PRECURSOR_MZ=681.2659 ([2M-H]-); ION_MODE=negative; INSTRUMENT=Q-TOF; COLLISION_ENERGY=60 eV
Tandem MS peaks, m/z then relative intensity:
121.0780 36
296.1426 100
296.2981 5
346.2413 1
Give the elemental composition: C18H19N3O4
Peak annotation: 121.0780 C7H9N2-
Groups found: carboxylic acid, amide, benzene ring, pyrazole
Annotation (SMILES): O=C(NC(C(=O)O)c1ccc2c(c1)CCO2)c1cnn2c1CCCC2
